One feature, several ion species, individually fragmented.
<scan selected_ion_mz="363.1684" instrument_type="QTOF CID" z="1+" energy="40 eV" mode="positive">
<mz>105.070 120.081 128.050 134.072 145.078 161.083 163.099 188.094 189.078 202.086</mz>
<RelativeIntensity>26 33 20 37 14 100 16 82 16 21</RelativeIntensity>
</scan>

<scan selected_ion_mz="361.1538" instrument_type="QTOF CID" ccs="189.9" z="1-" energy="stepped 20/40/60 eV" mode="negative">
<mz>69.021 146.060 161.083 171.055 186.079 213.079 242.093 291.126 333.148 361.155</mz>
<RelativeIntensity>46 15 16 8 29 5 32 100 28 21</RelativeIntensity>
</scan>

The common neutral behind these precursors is 362.1611 from 363.1684 as [M+H]+; 362.1611 from 361.1538 as [M-H]-.
Give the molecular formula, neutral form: C18H18N8O. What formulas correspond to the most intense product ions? from the [M-H]- precursor, 291.126 C17H15N4O-; 186.079 C9H8N5-; 161.083 C8H9N4-; 146.060 C9H8NO-; 69.021 CHN4-. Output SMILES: Cc1nn(C)c2ncc(NC(=O)C(Cc3ccccc3)n3cnnn3)cc12.
